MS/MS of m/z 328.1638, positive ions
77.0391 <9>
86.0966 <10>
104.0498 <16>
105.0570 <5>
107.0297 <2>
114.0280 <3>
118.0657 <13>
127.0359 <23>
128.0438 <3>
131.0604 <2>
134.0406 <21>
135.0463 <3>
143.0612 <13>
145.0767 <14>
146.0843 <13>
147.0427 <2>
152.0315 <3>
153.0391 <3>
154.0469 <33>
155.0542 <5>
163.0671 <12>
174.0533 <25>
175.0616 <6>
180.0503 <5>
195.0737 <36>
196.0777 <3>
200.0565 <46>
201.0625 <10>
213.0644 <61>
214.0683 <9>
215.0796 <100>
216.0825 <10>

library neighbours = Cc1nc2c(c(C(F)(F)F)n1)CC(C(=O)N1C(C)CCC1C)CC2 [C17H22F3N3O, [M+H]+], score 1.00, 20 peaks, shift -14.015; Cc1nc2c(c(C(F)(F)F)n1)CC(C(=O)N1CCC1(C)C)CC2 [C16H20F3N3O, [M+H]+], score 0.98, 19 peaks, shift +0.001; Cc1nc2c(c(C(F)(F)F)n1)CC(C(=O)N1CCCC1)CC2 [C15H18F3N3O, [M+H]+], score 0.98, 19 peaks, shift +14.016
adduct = [M+H]+
formula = C16H20F3N3O
fragments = 215.0796 C10H10F3N2+; 213.0644 C10H8F3N2+; 200.0565 C9H7F3N2+
groups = amide, piperidine, pyrimidine, trifluoromethyl
smiles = Cc1nc2c(c(C(F)(F)F)n1)CC(C(=O)N1CCCCC1)CC2
name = 2-methyl-6-(piperidine-1-carbonyl)-4-(trifluoromethyl)-5,6,7,8-tetrahydroquinazoline
instrument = Bruker timsTOF Pro 2
collision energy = 60 eV
ccs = 173.4
